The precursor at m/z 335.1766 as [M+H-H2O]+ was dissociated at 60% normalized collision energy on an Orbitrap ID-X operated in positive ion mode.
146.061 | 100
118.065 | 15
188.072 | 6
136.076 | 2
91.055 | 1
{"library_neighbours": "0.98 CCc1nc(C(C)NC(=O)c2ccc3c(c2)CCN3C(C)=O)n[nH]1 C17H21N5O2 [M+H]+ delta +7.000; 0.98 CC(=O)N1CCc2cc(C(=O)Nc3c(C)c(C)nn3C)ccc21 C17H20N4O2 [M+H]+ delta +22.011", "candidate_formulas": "C11H25FN8O2S (-1.8 ppm), C12H26FN6O3P (+3.1 ppm), C21H24N2O3 (+3.4 ppm), C13H25F5N2O3 (+3.8 ppm); 22 CHNOPSFCl formulas within 5 ppm", "formula": "C21H24N2O3", "fragments": "188.072 C11H10NO2+, 146.061 C9H8NO+, 118.065 C8H8N+", "smiles": "CC(=O)N1CCc2cc(C(=O)NCC(O)c3cc(C)cc(C)c3)ccc21"}
